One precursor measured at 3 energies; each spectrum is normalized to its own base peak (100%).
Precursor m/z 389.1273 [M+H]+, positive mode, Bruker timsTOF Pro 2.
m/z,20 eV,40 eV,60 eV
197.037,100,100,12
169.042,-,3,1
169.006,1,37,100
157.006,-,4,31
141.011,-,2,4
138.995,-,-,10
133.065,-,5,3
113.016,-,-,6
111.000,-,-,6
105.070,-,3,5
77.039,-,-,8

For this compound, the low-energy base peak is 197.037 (C10H10ClO2+) and the high-energy base peak is 169.006 (C8H6ClO2+).
What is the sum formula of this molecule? C20H21ClN2O4
Give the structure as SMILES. CNC(=O)C1CN(Cc2cc(Cl)c3c(c2)OCCCO3)c2ccccc2O1
